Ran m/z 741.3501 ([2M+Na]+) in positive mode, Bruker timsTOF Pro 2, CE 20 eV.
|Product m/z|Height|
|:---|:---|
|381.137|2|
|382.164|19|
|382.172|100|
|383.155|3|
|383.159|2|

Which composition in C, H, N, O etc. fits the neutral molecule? C17H24F3N3O2
